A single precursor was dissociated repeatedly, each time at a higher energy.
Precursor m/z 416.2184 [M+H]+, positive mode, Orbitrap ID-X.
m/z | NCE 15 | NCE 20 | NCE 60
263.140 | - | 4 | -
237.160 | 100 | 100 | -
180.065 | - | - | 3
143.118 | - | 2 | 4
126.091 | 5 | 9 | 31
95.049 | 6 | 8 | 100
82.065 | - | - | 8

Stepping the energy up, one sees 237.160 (C13H21N2O2+) lose its lead to 95.049 (C6H7O+).
Fragmentation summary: 237.160 C13H21N2O2+, 126.091 C7H12NO+, 95.049 C6H7O+. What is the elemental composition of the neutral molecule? C22H29N3O5. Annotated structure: C(=O)(CC1CCN(C(=O)c2[nH]c(C)c(C(=O)OC)c2C)CC1)NCc1ccc(C)o1.
